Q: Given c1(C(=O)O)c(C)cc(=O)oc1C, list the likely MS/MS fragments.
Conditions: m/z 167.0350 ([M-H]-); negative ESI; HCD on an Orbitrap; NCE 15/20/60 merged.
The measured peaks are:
123.0448	100	C7H7O2-
79.0548	28	C6H7-
81.0341	21	C5H5O-
41.0029	9
167.0346	7	C8H7O4-
